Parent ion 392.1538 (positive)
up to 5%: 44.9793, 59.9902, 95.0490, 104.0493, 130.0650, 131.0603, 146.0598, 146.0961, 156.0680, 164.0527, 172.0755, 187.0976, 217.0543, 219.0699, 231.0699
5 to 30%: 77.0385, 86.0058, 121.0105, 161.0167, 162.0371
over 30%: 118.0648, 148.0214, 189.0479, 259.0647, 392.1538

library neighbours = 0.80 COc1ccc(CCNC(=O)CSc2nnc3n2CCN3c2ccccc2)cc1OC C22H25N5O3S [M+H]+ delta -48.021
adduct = [M+H]+
candidate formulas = C21H21N5OS (-0.4 ppm), C15H28F3NO3S2 (+0.6 ppm), C11H22N9O5P (-4.2 ppm); 55 CHNOPSFCl formulas within 5 ppm
formula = C21H21N5OS
precursor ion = C21H22N5OS+
diagnostic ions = 77.0385 = phenyl
smiles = c1cccc(N2CCn3c(SCC(=O)N4CCCc5ccccc54)nnc32)c1
instrument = Orbitrap ID-X, MSn scans merged into one pseudo-MS2
collision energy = NCE 15/20/30/40/60 merged
